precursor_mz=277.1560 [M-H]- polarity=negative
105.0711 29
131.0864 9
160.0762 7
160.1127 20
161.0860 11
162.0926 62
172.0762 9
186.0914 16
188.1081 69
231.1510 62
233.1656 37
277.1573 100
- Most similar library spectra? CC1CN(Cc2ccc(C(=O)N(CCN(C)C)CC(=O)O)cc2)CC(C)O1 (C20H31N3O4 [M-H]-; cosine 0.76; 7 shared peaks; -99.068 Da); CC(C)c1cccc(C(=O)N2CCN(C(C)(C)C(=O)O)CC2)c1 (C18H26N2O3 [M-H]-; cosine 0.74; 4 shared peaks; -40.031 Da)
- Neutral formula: C15H22N2O3
- What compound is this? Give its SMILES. Cc1ccc(C)c(C(=O)N(CCN(C)C)CC(=O)O)c1
- Any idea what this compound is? 2-{N-[2-(dimethylamino)ethyl]-1-(2,5-dimethylphenyl)formamido}acetic acid
- Which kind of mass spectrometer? Bruker timsTOF Pro 2
- CE: 20 eV
- Collision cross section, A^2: 173.3
